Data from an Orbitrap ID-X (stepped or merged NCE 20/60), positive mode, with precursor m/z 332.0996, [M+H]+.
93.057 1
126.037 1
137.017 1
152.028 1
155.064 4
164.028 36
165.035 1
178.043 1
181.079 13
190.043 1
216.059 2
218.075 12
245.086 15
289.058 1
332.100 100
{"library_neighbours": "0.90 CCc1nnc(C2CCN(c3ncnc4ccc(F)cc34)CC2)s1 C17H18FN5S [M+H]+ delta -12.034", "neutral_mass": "331.0925", "candidate_formulas": "C15H17N5S2 (-0.6 ppm), C20H11F2N3 (+0.7 ppm), C15H9N9O (-2.1 ppm); 33 CHNOPSFCl formulas within 5 ppm", "formula": "C15H17N5S2", "fragments": "218.075 C11H12N3S+, 181.079 C9H13N2S+, 164.028 C7H6N3S+, 155.064 C7H11N2S+", "smiles": "CCc1nnc(C2CCN(c3ncnc4ccsc34)CC2)s1", "name": "4-(5-ethyl-1,3,4-thiadiazol-2-yl)-1-{thieno[3,2-d]pyrimidin-4-yl}piperidine"}
